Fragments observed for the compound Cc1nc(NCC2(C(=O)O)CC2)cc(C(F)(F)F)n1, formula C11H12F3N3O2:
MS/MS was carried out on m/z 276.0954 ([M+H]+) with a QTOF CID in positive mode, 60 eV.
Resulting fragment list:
BIG PEAKS (30-100%): m/z 149.0328 / 122.0218 / 95.0111 / 129.0268 / 190.0594 / 90.0157 / 99.0361 / 117.0267 / 137.0326 / 158.0537
MID-SIZE PEAKS (5-30%): m/z 96.0064 / 102.0157 / 161.0334 / 170.0532 / 178.0595 / 162.0407 / 79.0291 / 109.0201 / 67.0294 / 68.9948
Collision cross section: 158.8
